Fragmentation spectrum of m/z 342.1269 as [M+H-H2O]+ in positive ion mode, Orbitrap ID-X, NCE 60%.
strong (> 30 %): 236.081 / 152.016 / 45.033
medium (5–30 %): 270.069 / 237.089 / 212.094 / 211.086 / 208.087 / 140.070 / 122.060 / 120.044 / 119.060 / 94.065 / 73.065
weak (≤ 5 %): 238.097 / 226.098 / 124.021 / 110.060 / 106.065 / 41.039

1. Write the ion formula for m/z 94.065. C6H8N+
2. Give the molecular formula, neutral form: C18H21N3O3S
3. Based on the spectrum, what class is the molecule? Organoheterocyclic compounds > Benzimidazoles > Sulfinylbenzimidazoles
4. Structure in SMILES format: c1ccc2[nH]c([S+]([O-])Cc3nccc(OCCCOC)c3C)nc2c1
5. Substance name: Rabeprazole
